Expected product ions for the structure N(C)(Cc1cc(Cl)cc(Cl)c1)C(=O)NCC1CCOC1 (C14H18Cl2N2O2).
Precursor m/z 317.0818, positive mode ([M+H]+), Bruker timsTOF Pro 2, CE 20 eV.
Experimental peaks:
s (over 30%) | 317.082, 190.019, 158.977
m (5 to 30%) | 215.998
CCS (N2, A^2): 172.1
